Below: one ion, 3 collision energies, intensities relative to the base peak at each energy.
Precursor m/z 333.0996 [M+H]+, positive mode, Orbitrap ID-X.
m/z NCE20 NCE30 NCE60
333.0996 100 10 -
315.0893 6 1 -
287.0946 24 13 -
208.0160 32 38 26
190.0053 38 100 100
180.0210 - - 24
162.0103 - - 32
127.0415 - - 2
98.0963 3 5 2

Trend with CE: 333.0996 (C17H18ClN2O3+) dominant early, 190.0053 (C10H5ClNO+) dominant late.
Note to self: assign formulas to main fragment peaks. 287.0946 C16H16ClN2O+, 190.0053 C10H5ClNO+, 162.0103 C9H5ClN+. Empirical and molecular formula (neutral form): C17H17ClN2O3. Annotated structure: CC1(C(=O)O)CCCN(C(=O)c2ccc(Cl)c3cccnc23)C1. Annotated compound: 1-(5-chloroquinoline-8-carbonyl)-3-methylpiperidine-3-carboxylic acid.
